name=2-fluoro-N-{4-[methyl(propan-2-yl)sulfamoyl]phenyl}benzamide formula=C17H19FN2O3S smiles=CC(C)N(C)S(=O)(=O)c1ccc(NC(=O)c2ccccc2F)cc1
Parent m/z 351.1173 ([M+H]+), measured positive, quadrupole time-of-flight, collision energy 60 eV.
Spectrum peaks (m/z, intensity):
93.0343 : 4
95.0303 : 24 [C6H4F+]
123.0253 : 100
133.0457 : 4
139.0545 : 4
157.0455 : 7
159.0614 : 8
166.0660 : 11
184.0564 : 8 [C12H7FN+]
185.0646 : 52
194.0615 : 4
214.0666 : 8 [C13H9FNO+]
CCS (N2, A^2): 183.1
